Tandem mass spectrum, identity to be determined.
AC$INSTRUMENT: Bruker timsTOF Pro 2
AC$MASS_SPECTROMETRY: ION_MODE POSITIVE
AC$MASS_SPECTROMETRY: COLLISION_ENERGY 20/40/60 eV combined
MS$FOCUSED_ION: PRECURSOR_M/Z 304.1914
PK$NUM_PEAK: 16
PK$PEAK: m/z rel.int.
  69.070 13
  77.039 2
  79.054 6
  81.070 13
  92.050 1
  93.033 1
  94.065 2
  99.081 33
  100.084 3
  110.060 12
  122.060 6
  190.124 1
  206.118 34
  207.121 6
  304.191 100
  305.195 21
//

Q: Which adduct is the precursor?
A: [M+H]+
Q: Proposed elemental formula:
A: C18H25NO3
Q: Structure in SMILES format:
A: C(=O)(Nc1ccc(OCC2CCOCC2)cc1)C1CCCC1
